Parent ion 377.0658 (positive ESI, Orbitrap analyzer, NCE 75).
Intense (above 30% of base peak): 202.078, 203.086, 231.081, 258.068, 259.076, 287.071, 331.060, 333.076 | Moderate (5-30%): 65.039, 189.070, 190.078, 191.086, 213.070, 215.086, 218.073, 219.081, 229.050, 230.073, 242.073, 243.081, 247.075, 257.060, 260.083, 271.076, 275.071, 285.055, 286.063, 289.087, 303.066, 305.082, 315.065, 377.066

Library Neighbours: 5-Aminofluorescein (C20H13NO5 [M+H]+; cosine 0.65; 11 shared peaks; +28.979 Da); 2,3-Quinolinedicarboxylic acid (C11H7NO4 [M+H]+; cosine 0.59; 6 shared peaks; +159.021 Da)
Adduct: [M+H]+
Neutral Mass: 376.0583
Candidate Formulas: C21H12O7 (+0.6 ppm), C16H19Cl2FN2OS (+1.6 ppm), C15H18Cl2N2O5 (-2.0 ppm), C10H5F5N10O (+4.6 ppm); 89 CHNOPSFCl formulas within 5 ppm
Formula: C21H12O7
Precursor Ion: C21H13O7+
Class: Benzopyrans / 1-benzopyrans
Smiles: O=C(O)c1ccc2c(c1)C1(OC2=O)c2ccc(O)cc2Oc2cc(O)ccc21
Name: 6-Carboxyfluorescein
